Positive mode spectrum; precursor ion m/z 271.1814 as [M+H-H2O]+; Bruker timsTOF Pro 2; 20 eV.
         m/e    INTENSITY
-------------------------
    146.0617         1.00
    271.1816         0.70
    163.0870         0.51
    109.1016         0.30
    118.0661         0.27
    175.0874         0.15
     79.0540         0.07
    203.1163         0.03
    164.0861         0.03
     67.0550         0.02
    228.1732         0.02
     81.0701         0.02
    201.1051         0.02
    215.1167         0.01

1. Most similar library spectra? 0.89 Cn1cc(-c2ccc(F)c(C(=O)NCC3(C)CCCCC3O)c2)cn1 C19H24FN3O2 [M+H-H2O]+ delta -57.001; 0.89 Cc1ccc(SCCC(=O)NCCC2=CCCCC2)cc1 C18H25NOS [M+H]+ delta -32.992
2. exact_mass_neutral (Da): 288.1838
3. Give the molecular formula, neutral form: C17H24N2O2
4. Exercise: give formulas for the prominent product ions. 175.0874 C10H11N2O+, 163.0870 C9H11N2O+, 146.0617 C9H8NO+, 118.0661 C8H8N+, 109.1016 C8H13+
5. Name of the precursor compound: 2-cyclopropyl-N-{[1-(1-hydroxy-2-methylpropyl)cyclopropyl]methyl}pyridine-3-carboxamide
6. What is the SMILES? CC(C)C(O)C1(CNC(=O)c2cccnc2C2CC2)CC1
